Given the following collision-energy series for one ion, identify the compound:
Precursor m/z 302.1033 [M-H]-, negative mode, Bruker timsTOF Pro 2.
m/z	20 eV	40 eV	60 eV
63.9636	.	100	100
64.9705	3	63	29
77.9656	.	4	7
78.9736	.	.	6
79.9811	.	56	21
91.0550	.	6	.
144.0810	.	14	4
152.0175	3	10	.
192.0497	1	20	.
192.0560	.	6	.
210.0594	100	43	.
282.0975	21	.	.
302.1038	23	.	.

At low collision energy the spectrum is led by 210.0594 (C10H12NO2S-); at high energy, 63.9636 (O2S-) takes over.
Deduce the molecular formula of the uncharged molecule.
C14H19F2NO2S
Give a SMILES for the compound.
c1cccc2c1C(NS(=O)(=O)CCC(C)(F)F)CCC2
What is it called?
3,3-difluoro-N-(1,2,3,4-tetrahydronaphthalen-1-yl)butane-1-sulfonamide
